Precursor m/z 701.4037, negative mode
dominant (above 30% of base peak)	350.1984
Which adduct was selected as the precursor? [2M-H]-
Candidate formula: C20H25N5O
Annotate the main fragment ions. 350.1984 C20H24N5O-
Instrument: Bruker timsTOF Pro 2
Which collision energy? 20 eV
CCS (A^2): 272.2
